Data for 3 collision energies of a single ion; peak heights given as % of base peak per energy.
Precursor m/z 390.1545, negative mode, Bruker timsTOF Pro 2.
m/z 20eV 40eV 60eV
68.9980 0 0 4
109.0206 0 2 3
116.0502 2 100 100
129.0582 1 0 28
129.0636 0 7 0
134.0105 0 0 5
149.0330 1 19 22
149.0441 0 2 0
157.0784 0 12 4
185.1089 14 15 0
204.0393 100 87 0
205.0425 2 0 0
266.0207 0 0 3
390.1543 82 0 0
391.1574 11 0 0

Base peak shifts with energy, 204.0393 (C7H5F3N3O-) first, then 116.0502 (C8H6N-) at the top of the ramp.
- Which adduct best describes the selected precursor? [M-H]-
- What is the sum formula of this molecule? C19H20F3N5O
- Identify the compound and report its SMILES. Cn1cc(CNC(=O)N2CCCn3c(cc4ccccc43)C2)c(C(F)(F)F)n1
